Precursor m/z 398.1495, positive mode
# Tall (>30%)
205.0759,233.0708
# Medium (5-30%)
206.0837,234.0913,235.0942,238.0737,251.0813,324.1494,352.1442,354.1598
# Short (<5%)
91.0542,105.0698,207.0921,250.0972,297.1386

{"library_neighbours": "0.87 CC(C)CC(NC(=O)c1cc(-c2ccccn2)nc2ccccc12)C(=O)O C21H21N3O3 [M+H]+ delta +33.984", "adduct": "[M+H]+", "formula": "C24H19N3O3", "diagnostic_ions": "91.0542 = benzyl/tropylium", "class": "Organic acids and derivatives > Carboxylic acids and derivatives > Amino acids, peptides, and analogues", "smiles": "O=C(NC(Cc1ccccc1)C(=O)O)c1cc(-c2ccccn2)nc2ccccc12", "instrument": "Orbitrap ID-X", "collision_energy": "45% (normalized)"}
